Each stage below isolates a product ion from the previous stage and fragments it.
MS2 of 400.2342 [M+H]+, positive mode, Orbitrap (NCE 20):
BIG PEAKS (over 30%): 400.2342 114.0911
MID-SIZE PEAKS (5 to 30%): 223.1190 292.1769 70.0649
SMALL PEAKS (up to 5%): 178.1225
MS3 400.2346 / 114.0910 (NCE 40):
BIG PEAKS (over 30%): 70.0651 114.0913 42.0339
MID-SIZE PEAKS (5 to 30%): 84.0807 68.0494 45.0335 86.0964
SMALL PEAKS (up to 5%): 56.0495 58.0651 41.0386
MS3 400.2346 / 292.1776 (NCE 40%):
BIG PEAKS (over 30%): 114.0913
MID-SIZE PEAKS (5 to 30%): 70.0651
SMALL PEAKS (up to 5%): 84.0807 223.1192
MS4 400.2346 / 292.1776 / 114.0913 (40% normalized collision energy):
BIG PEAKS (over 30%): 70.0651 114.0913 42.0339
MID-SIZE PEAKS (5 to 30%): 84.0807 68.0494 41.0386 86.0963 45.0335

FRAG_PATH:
C21H30N5O3+, minus C15H18N4O2 gives C6H12NO+
C21H30N5O3+, minus C7H8O gives C14H22N5O2+, minus C8H10N4O gives C6H12NO+
1. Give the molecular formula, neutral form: C21H29N5O3
2. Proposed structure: COc1ccc(C2CCCN2C(=O)Nc2cnn(CCN3CCOCC3)c2)cc1
